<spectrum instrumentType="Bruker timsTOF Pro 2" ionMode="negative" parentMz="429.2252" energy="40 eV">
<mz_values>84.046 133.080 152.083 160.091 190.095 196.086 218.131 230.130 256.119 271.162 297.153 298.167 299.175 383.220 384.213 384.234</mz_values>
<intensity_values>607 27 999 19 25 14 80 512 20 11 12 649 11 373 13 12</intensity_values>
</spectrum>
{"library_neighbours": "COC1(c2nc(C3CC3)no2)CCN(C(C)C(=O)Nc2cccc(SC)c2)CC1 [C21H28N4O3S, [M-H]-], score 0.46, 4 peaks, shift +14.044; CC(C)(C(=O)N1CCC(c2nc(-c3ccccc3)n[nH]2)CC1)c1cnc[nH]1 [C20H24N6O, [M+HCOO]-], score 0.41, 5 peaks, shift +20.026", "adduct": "[M+HCOO]-", "candidate_formulas": "C20H28N6O2 (-1.0 ppm), C22H31F3O2 (-1.6 ppm), C14H34Cl2N8 (-3.5 ppm), C12H33ClN10S (-7.5 ppm); 49 CHNOPSFCl formulas within 10 ppm", "formula": "C20H28N6O2", "precursor_ion": "C21H29N6O4-", "fragments": "383.220 C20H27N6O2-; 298.167 C16H20N5O-; 230.130 C13H16N3O-; 152.083 C7H10N3O-; 84.046 C4H6NO-", "smiles": "C1(c2cncn2C)CN(C(=O)c2cn(C)nc2CC)CC1CNC(=O)C1CC1"}
